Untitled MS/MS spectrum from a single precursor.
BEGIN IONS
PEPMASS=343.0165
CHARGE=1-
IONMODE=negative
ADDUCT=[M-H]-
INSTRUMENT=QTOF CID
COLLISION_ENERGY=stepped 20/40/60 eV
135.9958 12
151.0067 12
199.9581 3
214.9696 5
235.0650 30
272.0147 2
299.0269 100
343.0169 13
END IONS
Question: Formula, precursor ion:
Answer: C13H12ClN2O5S-
Question: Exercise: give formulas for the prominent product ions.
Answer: 299.0269 C12H12ClN2O3S-; 214.9696 C7H4ClN2O2S-; 135.9958 C7H3ClN-
Question: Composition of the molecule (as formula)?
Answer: C13H13ClN2O5S
Question: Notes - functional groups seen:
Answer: carboxylic acid; methoxy; nitrile; sulfonamide; benzene ring; pyrrolidine; aryl chloride
Question: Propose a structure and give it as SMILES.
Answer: COC1(C(=O)O)CCN(S(=O)(=O)c2cc(Cl)ccc2C#N)C1
